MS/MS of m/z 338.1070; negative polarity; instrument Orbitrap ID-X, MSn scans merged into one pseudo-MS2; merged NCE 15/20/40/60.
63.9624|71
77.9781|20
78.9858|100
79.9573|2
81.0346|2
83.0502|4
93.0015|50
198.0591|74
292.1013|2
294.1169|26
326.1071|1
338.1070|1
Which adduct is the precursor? [M-H]-. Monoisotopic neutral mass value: 339.1140. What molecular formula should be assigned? C16H21NO5S. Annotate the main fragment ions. 294.1169 C15H20NO3S-, 198.0591 C9H12NO2S-, 93.0015 C2H5O2S-, 78.9858 CH3O2S-, 63.9624 O2S-. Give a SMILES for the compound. C(=O)(Nc1ccc(CCS(C)(=O)=O)cc1)C1(C(=O)O)CCCC1.
